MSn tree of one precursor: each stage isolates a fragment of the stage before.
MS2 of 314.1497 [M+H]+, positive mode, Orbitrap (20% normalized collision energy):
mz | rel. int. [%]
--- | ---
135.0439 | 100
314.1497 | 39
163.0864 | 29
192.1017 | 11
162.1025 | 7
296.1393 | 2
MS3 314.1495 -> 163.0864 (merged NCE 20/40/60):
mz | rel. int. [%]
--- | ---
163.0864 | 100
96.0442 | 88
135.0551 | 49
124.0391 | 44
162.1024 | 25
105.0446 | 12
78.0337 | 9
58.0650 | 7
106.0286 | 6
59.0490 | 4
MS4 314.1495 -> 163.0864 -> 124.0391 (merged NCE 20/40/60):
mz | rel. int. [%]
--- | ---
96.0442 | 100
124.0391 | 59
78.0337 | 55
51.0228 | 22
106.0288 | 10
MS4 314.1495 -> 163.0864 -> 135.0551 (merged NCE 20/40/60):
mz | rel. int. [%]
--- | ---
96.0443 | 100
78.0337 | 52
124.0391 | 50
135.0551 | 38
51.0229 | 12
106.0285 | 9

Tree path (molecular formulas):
C17H20N3O3+ -(C8H9NO2)-> C9H11N2O+ -(C2H4)-> C7H7N2O+
1. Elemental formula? C17H19N3O3
2. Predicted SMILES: C(CNC(=O)c1ccccn1)CNC(=O)c1ccccc1OC
